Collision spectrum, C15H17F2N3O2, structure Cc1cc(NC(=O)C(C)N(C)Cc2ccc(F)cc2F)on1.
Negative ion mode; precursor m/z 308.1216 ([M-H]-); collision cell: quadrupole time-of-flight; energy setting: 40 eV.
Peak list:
151.068|1.00,97.041|0.70,124.058|0.55,207.094|0.42 (C11H12FN2O-),207.091|0.35,162.036|0.22,150.037|0.21,113.023|0.18,93.017|0.16,93.014|0.12 (C6H2F-),113.019|0.12 (C6H3F2-),130.034|0.11
CCS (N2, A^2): 173.5
